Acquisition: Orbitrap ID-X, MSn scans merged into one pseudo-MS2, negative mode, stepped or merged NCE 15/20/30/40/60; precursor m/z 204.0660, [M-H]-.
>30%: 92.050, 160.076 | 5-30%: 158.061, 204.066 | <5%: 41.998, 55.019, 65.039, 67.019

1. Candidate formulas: C9H13F2NS (-2.0 ppm), C5H12N5O2P (+2.0 ppm), C11H11NO3 (-3.0 ppm); 5 CHNOPSFCl formulas within 5 ppm
2. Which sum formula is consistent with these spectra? C11H11NO3
3. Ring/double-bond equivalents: 7
4. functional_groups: carboxylic acid; amide; benzene ring
5. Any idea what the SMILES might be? O=C(O)C1(C(=O)Nc2ccccc2)CC1
